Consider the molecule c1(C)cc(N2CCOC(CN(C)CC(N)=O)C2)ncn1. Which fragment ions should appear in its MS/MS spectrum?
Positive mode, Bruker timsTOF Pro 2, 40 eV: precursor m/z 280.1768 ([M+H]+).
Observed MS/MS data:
large (>30%): 136.0879 | medium (5-30%): 93.0455, 94.0534, 95.0612, 101.0719, 109.0765, 122.0731, 127.0873, 148.0876, 150.1035, 162.1032, 178.0980, 180.1138, 190.0982, 192.1139 | small (<5%): 134.0712, 280.1772
CCS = 161.2
